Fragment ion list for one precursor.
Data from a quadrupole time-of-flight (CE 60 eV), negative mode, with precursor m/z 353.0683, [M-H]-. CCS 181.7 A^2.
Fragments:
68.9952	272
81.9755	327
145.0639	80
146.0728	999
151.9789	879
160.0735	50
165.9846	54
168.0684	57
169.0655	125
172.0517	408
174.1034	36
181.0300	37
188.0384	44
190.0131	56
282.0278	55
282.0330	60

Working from [M-H]-: M = 353.0683 + 1.0073 = 354.0756 Da.
Accurate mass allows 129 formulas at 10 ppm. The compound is C15H13F3N4OS (-1.8 ppm, 10 rings plus double bonds).
Explained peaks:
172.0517 C9H6N3O-, loss of C6H6F3NS
151.9789 C4HF3NS-, loss of C11H11N3O
146.0728 C8H8N3-, loss of C7H4F3NOS
81.9755 C3NS-, loss of C12H12F3N3O
68.9952 CF3-, loss of C14H12N4OS
The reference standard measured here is N-(1-ethyl-5-methyl-1H-1,3-benzodiazol-2-yl)-2-(trifluoromethyl)-1,3-thiazole-4-carboxamide, C15H13F3N4OS, CCn1c(NC(=O)c2csc(C(F)(F)F)n2)nc2cc(C)ccc21.
